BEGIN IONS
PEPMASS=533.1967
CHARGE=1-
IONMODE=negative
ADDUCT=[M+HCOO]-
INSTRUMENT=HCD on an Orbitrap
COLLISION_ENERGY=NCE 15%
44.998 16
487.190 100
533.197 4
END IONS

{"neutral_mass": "488.1972", "formula": "C26H25FN6O3", "fragments": "487.190 C26H24FN6O3-", "neutral_losses": "CH2O2 (formic acid from the adduct) to 487.190", "groups": "amide, methoxy, benzene ring, pyrazole, aryl fluoride", "smiles": "COc1ccc(C(C)NC(=O)CCc2nnc3c4cc(-c5ccc(F)cc5)nn4ccn23)cc1OC"}
